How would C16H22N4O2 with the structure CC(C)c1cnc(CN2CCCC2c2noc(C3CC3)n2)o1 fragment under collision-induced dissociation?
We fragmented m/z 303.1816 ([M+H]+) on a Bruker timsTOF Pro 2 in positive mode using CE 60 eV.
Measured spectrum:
'67.0417': 14; '68.0495': 33; '69.0336': 58; '69.0698': 8; '70.0649': 62; '77.0389': 32; '79.0542': 41; '80.0494': 89; '81.0570': 86; '82.0650': 100; '84.0444': 8; '94.0654': 93; '95.0608': 9; '96.0811': 60; '124.0760': 83; '124.0871': 16
CCS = 176.8
